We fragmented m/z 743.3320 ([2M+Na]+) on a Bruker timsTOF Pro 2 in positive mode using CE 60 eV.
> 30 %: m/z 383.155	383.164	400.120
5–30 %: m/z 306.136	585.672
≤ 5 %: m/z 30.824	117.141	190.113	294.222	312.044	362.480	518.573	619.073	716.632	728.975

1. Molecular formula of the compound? C19H25ClN4O
2. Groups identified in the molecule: amide; nitrile; pyridine; piperazine; aryl chloride
3. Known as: 5-chloro-6-[4-(2-cyclohexylacetyl)piperazin-1-yl]-2-methylpyridine-3-carbonitrile
4. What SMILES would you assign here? Cc1nc(N2CCN(C(=O)CC3CCCCC3)CC2)c(Cl)cc1C#N
